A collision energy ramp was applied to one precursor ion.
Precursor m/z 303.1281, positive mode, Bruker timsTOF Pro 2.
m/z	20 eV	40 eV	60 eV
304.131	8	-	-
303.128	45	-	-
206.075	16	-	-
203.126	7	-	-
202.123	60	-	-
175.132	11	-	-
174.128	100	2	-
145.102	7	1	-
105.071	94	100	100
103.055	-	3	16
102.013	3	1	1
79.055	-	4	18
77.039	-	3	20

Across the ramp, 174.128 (C12H16N+) is the base peak at the low end and 105.071 (C8H9+) at the high end.
Question: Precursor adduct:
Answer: [M+H]+
Question: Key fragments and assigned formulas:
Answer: 202.123 C13H16NO+, 174.128 C12H16N+, 105.071 C8H9+, 103.055 C8H7+, 79.055 C6H7+, 77.039 C6H5+
Question: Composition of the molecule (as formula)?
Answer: C15H18N4OS
Question: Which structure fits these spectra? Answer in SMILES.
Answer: Cc1cccc(CN(CC(=O)Nc2nncs2)C2CC2)c1
